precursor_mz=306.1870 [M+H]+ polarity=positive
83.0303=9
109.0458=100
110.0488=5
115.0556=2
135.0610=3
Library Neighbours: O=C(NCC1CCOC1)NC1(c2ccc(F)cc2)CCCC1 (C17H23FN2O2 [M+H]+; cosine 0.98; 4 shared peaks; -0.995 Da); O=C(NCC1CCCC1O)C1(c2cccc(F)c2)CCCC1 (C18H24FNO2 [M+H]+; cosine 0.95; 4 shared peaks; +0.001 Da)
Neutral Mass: 305.1791
Candidate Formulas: C18H24FNO2 (+2.0 ppm), C10H23N7O4 (-4.7 ppm), C21H23NO (+5.8 ppm); 13 CHNOPSFCl formulas within 10 ppm
Formula: C18H24FNO2
Fragments: 109.0458 C7H6F+
Smiles: O=C(NC(c1ccc(F)cc1)C1CCCC1)C1CCOCC1
Instrument: Bruker timsTOF Pro 2
Collision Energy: 60 eV
Ccs: 175.1
